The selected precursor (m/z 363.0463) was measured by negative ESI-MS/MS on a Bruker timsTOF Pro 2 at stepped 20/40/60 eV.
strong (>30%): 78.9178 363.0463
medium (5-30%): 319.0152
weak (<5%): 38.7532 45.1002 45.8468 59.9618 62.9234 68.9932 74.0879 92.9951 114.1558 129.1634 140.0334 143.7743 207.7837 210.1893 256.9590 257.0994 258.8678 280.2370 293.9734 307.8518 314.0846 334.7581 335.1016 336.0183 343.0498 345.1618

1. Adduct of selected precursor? [M-H]-
2. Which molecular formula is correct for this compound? C15H17BrN4O2
3. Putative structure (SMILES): CC1Cc2c(C(=O)NCc3ccncc3Br)n[nH]c2C(C)O1
